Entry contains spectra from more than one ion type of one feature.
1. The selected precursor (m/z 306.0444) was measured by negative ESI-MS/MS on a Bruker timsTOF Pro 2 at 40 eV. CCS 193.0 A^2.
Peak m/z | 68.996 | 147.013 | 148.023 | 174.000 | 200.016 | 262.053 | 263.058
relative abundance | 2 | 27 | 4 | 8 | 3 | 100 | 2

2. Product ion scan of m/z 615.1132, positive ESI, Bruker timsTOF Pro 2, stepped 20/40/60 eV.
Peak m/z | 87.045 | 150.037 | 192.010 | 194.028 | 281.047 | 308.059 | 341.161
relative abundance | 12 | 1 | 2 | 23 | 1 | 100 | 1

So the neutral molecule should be 307.0517 from 306.0444 as [M-H]-, 307.0530 from 615.1132 as [2M+H]+.
1. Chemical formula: C14H13NO5S
2. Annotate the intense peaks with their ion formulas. from the [M-H]- precursor, 262.053 C13H12NO3S-; 148.023 C8H6NS-
3. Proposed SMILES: O=C(O)c1cc2cc(NC(=O)C3COCCO3)ccc2s1
